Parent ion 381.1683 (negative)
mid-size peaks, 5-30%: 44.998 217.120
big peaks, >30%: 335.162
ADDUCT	[M+HCOO]-
FORMULA	C18H20N6O
FRAGMENTS	335.162 C18H19N6O-; 217.120 C10H13N6-
SMILES	Cc1nc(NCCNC(=O)Cc2ccccc2)cc(-n2cccn2)n1
INSTRUMENT	Orbitrap ID-X
COLLISION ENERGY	NCE 15
